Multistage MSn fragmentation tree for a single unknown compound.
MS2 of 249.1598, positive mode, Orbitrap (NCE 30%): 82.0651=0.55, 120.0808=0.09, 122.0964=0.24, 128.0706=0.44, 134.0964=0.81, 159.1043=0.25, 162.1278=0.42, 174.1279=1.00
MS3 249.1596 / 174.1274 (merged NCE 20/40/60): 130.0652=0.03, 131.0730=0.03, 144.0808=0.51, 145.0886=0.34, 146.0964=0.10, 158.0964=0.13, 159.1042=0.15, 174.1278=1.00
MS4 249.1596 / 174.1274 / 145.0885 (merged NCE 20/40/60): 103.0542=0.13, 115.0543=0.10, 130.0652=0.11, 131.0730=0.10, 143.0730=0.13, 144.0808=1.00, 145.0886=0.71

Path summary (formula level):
C14H21N2O2+, minus C2H5NO2 gives C12H16N+, minus C2H5 gives C10H11N+
Q: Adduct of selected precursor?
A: [M+H]+
Q: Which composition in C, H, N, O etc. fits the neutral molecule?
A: C14H20N2O2
Q: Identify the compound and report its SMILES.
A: CCC1CN(C)c2ccccc2CN1CC(=O)O
